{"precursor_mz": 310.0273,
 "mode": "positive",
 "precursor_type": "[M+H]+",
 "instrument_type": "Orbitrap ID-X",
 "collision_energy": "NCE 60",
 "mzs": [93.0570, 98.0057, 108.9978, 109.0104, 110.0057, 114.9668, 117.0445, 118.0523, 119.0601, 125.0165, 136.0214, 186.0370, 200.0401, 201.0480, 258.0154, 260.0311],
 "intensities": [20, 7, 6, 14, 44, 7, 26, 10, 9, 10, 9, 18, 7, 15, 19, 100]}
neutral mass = 309.0206
formula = C13H9F2N3S2
rdbe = 10
smiles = c1(-c2cccs2)nnc(SC(F)F)n1-c1ccccc1
